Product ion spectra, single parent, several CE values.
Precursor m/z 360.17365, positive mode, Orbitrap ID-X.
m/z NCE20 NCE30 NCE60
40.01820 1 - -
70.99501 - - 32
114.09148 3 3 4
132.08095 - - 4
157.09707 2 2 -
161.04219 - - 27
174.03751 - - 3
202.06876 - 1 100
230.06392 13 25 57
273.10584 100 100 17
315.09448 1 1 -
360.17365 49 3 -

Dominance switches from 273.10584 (C15H17N2OS+) to 202.06876 (C12H12NS+) across the collision energy range.
Question: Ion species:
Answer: [M+H]+
Question: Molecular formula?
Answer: C19H25N3O2S
Question: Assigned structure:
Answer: CCc1ccc(-c2nc(C)c(C(=O)NCCN3CCOCC3)s2)cc1
